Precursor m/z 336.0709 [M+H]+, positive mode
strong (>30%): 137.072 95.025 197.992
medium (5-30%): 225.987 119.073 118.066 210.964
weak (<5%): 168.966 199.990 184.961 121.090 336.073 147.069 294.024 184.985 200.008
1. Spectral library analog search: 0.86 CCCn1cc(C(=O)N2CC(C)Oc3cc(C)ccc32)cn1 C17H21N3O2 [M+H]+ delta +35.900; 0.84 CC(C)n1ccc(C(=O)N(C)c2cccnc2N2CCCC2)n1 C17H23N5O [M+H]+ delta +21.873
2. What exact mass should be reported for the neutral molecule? 335.0633
3. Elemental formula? C15H18BrN3O
4. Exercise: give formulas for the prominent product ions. 197.992 C8H9BrN+, 137.072 C7H9N2O+, 95.025 C4H3N2O+
5. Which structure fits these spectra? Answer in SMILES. CCCn1cc(C(=O)N(C)c2ccc(Br)cc2C)cn1
6. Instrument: Bruker timsTOF Pro 2
7. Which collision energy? 40 eV
8. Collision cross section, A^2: 167.9
